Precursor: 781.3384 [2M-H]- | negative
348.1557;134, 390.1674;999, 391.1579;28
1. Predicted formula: C19H25N3O6
2. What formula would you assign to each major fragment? 390.1674 C19H24N3O6-, 348.1557 C17H22N3O5-
3. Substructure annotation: carboxylic acid; amide; benzene ring; morpholine
4. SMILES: CC(=O)N(CC(=O)O)CC1CN(C(=O)c2cccc(C(=O)N(C)C)c2)CCO1
5. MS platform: Bruker timsTOF Pro 2
6. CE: 40 eV
7. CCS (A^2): 258.2
